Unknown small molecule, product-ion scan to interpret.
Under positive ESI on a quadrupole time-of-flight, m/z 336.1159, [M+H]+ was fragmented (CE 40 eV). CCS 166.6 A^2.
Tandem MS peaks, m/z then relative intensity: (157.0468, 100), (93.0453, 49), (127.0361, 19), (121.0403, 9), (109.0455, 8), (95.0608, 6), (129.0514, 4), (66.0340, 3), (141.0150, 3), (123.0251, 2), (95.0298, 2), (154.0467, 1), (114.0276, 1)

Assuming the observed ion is [M+H]+, M is 336.1159 - 1.0073 = 335.1086 Da.
For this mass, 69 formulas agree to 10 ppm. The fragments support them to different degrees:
C9H15F2N9OS -0.6 ppm, 100%
C16H15F2N3O3 +1.4 ppm, 100%
C13H16F3N3O4 -2.0 ppm, 100%
C14H20F2NO4P -3.5 ppm, 100%
C11H16ClF2N7O +4.0 ppm, 100%
The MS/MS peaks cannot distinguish C16H15F2N3O3 from C13H16F3N3O4. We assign C16H15F2N3O3 (+1.4 ppm error, RDBE 10).
Proposed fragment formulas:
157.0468 C8H7F2O+, loss of C8H9N3O2
129.0514 C7H7F2+, loss of C9H9N3O3
127.0361 C7H5F2+, loss of C9H11N3O3
95.0608 C5H7N2+, loss of C11H9F2NO3
Substructure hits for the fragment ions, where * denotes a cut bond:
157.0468 *C(=O)C(*)c1cc(F)ccc1F
129.0514 *C(*)c1cc(F)ccc1F
127.0361 *C(*)c1cc(F)ccc1F
95.0608 *c1cnc(C)cn1
Final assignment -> methyl 2-(2,5-difluorophenyl)-2-[N-methyl-1-(5-methylpyrazin-2-yl)formamido]acetate, C16H15F2N3O3, COC(=O)C(c1cc(F)ccc1F)N(C)C(=O)c1cnc(C)cn1
